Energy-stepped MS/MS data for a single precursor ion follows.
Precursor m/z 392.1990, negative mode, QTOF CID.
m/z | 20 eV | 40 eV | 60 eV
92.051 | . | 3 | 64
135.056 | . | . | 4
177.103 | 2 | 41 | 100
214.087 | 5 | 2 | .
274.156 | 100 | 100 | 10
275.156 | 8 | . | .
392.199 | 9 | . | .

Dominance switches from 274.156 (C15H20N3O2-) to 177.103 (C10H13N2O-) across the collision energy range.
- Ionization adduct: [M-H]-
- Fragmentation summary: 274.156 C15H20N3O2-; 177.103 C10H13N2O-; 92.051 C6H6N-
- Molecular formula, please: C23H27N3O3
- Predicted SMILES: CC(C)NC(=O)c1ccc(NC(=O)C2CCCN2C(=O)Cc2ccccc2)cc1
